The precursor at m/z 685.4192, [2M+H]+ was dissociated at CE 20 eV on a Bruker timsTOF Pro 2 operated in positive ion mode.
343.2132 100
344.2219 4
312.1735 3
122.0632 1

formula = C19H26N4O2
precursor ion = C38H53N8O4+
fragments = 343.2132 C19H27N4O2+
